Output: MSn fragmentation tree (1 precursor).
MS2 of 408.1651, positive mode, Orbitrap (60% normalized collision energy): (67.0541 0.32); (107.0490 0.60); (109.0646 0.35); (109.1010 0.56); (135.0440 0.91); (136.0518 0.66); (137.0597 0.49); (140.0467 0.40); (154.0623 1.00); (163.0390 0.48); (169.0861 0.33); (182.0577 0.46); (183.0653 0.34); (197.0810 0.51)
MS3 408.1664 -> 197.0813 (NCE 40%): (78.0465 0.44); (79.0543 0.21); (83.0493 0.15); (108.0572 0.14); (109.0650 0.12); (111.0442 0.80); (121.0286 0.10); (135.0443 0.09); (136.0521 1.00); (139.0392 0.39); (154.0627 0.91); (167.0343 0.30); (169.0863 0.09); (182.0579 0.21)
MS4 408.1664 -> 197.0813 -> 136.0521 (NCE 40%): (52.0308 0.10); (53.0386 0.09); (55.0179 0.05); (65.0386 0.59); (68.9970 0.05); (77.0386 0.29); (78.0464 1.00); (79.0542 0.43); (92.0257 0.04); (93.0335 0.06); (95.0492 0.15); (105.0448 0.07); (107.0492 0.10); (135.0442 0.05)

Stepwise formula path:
C20H26NO8+ -(C10H13NO4)-> C10H13O4+ -(C2H5O2)-> C8H8O2+
By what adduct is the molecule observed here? [M+NH4]+
Suggest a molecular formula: C20H22O8
Which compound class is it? Phenylpropanoids and polyketides > Isoflavonoids > Isoflavanquinones
Annotated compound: Abruquinone b
What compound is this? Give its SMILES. COc1cc2c(c(OC)c1OC)OCC(C1=CC(=O)C(OC)=C(OC)C1=O)C2
Family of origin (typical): Fabaceae
